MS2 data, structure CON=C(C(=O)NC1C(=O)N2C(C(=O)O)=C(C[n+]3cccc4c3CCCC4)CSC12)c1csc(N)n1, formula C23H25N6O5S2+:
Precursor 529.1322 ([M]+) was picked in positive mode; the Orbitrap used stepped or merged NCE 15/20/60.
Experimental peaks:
97.011  5; 112.021  9 C5H6NS+; 125.004  24 C4H3N3S+; 126.012  8 C4H4N3S+; 134.096  100 C9H12N+; 140.017  8 C6H6NOS+; 167.028  12 C7H7N2OS+; 324.059  6
